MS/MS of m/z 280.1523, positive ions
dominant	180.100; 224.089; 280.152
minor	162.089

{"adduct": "[M+Na]+", "formula": "C13H23NO4", "fragments": "224.089 C9H15NNaO4+; 180.100 C8H15NNaO2+", "groups": "carboxylic acid, carbamate, piperidine", "smiles": "CC(C)(C)OC(=O)N1CCCC(CCC(=O)O)C1", "instrument": "Orbitrap ID-X", "collision_energy": "NCE 20%"}
